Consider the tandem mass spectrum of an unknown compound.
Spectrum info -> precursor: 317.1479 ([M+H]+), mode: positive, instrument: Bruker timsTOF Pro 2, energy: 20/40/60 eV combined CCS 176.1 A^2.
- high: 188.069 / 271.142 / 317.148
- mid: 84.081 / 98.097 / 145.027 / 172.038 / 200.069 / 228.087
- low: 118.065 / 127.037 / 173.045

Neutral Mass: 316.1399
Formula: C15H19F3N2O2
Rdbe: 6
Groups: carboxylic acid; tertiary amine; aniline nitrogen; benzene ring; piperazine; trifluoromethyl
Smiles: CCC(C(=O)O)N1CCN(c2cccc(C(F)(F)F)c2)CC1
